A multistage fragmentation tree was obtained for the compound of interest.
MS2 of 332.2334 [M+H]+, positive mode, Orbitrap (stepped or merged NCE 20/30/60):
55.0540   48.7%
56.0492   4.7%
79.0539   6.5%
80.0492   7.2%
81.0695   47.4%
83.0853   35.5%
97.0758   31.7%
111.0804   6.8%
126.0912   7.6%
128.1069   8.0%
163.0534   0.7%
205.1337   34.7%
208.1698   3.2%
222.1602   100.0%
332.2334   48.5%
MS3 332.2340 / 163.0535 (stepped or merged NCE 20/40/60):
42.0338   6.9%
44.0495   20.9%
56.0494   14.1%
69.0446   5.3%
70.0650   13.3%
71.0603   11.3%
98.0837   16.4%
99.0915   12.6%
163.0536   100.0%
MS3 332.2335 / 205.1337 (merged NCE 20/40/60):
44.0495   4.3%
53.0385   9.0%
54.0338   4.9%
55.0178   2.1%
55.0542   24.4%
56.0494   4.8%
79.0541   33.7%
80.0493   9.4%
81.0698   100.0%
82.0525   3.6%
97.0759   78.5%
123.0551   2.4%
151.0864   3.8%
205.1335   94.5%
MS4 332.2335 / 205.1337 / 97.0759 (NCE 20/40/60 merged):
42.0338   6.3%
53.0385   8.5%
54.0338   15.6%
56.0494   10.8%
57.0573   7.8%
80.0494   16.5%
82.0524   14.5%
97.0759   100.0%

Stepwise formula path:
C19H30N3O2+, minus C7H13NO gives C12H17N2O+, minus C7H8O gives C5H9N2+
{"formula": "C19H29N3O2", "smiles": "O=C(CC1CCCC1)NC1CCC(c2nc(CC3CC3)no2)CC1"}
